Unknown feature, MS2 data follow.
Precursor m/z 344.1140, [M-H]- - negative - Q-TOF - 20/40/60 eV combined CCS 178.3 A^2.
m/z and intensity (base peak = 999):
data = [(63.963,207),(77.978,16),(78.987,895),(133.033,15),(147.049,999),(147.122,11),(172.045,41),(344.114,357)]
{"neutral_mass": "345.1210", "precursor_ion": "C16H20F2NO3S-", "formula": "C16H21F2NO3S", "rdbe": "6", "smiles": "CCC(NC(=O)CS(=O)(=O)C1CCCC1)c1cc(F)ccc1F"}
